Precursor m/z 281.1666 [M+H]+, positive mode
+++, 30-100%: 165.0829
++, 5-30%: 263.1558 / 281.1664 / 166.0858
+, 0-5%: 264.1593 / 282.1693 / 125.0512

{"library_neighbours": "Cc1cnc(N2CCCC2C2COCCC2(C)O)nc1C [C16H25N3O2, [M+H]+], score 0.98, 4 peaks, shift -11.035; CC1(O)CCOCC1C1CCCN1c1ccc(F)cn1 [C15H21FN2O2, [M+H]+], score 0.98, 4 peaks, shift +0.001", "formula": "C15H21FN2O2", "fragments": "263.1558 C15H20FN2O+; 165.0829 C9H10FN2+", "neutral_losses": "H2O (water) to 263.1558", "name": "3-[1-(3-fluoropyridin-2-yl)pyrrolidin-2-yl]-4-methyloxan-4-ol", "smiles": "CC1(O)CCOCC1C1CCCN1c1ncccc1F", "instrument": "Bruker timsTOF Pro 2", "collision_energy": "20 eV", "ccs": "158.4"}
